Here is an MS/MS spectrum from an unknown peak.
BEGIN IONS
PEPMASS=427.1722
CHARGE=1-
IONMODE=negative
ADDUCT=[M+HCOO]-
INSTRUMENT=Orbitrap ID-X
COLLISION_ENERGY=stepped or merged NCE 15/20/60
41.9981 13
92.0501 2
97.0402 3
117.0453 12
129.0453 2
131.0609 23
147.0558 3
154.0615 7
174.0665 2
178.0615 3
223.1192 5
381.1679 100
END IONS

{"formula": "C19H22N6O3", "smiles": "Cn1c(N2CCC(NC(=O)Cn3cnc4ccccc43)C2)cc(=O)n(C)c1=O"}
